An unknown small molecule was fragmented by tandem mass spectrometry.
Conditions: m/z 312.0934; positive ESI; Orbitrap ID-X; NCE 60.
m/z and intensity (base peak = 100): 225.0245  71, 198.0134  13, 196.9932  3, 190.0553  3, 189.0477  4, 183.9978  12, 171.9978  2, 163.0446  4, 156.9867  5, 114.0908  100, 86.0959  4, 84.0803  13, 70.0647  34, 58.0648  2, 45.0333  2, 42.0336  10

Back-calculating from [M+H]+, 312.0934 - 1.0073 yields a neutral mass of 311.0861 Da.
Accurate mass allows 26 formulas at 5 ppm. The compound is C14H18ClN3OS (+0.7 ppm, 7 rings plus double bonds).
Proposed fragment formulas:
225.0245 C10H10ClN2S+, loss of morpholine (C4H9NO)
183.9978 C8H7ClNS+, loss of C6H12N2O
114.0908 C6H12NO+, loss of C8H7ClN2S
84.0803 C5H10N+, loss of C9H9ClN2OS
70.0647 C4H8N+, loss of C10H11ClN2OS
Fragmentation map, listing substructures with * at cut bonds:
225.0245 *CCNc1nc2c(C)cc(Cl)cc2s1
183.9978 *c1nc2c(C)cc(Cl)cc2s1
114.0908 *CCN1CCOCC1
Compound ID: 6-chloro-4-methyl-N-(2-morpholinoethyl)benzo[d]thiazol-2-amine; molecular formula C14H18ClN3OS; SMILES Cc1cc(Cl)cc2sc(NCCN3CCOCC3)nc12
